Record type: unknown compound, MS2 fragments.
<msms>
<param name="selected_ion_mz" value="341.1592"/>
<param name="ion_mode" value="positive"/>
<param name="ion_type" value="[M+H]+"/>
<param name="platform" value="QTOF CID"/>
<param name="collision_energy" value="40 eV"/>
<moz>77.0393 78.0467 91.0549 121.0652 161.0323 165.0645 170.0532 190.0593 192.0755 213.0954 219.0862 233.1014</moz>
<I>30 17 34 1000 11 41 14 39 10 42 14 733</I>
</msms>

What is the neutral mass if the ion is [M+H]+? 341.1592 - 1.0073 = 340.1519 Da.
Accurate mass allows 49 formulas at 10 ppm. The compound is C16H19F3N4O (+2.4 ppm, 8 rings plus double bonds).
Top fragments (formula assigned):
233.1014 C9H12F3N4+, loss of C7H8O
190.0593 C7H7F3N3+, loss of C9H13NO
121.0652 C8H9O+, loss of C8H11F3N4; methoxybenzyl
Explained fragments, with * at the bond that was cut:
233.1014 *CN(C)c1nc(N(C)C)cc(C(F)(F)F)n1
190.0593 *c1nc(N(C)C)cc(C(F)(F)F)n1
121.0652 *Cc1ccc(OC)cc1
Conclusion: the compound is COc1ccc(CN(C)c2nc(N(C)C)cc(C(F)(F)F)n2)cc1, formula C16H19F3N4O.
